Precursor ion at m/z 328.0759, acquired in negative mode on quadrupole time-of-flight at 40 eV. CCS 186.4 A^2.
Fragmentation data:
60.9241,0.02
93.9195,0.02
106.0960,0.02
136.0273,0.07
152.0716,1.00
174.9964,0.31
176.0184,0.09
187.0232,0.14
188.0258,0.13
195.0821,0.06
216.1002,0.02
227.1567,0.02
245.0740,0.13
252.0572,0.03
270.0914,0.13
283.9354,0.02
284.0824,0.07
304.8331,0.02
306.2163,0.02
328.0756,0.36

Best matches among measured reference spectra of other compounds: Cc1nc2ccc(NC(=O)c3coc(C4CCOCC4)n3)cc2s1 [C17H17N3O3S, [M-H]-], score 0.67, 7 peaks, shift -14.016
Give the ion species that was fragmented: [M-H]-
Candidate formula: C16H15N3O3S
Report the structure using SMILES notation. C1COCCC1c1nc(C(=O)Nc2ccc3ncsc3c2)co1
